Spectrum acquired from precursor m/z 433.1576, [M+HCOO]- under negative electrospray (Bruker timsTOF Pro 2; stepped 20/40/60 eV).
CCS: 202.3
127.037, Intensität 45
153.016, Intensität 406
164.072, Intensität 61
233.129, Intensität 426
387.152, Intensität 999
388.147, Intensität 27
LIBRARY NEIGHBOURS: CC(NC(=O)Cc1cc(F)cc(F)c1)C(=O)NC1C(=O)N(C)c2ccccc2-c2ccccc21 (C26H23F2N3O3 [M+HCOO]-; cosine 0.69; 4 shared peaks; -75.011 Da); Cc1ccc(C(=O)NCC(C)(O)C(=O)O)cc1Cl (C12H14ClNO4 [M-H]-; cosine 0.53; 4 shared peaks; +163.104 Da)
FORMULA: C21H22F2N2O3
FRAGMENTS: 387.152 C21H21F2N2O3-, 233.129 C13H17N2O2-, 164.072 C9H10NO2-, 153.016 C8H3F2O-, 127.037 C7H5F2-
NEUTRAL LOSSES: CH2O2 (formic acid from the adduct) to 387.152
NAME: 2-(3,4-difluorophenyl)-1-[4-(3-methoxy-4-methylbenzoyl)piperazin-1-yl]ethan-1-one
SMILES: COc1cc(C(=O)N2CCN(C(=O)Cc3ccc(F)c(F)c3)CC2)ccc1C
